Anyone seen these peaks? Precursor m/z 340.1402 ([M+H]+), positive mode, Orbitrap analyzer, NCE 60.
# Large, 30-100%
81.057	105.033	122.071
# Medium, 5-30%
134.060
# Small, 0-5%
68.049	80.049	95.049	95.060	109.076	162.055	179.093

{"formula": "C17H17N5O3", "smiles": "Cn1cccc1-c1noc(CNC(=O)CNC(=O)c2ccccc2)n1"}
